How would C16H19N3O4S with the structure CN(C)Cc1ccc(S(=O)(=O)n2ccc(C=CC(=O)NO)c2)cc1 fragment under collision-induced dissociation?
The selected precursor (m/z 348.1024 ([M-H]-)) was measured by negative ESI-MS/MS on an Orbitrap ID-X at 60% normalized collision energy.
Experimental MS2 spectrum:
41.998 (8), 57.993 (27), 63.962 (36), 90.034 (30), 91.042 (28), 92.050 (87), 94.029 (10), 96.045 (4), 102.035 (4), 107.037 (9), 118.029 (9), 119.037 (14), 120.045 (43), 122.025 (3), 132.033 (26), 133.040 (100), 150.092 (3), 165.997 (3), 198.059 (6)
